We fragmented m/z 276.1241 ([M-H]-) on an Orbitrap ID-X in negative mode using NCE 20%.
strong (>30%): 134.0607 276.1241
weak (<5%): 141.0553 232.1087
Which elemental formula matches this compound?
C15H19NO4
List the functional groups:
carboxylic acid, amide, benzene ring
Best-matching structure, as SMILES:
Cc1ccc(C(=O)NC2(CC(=O)O)CCOCC2)cc1
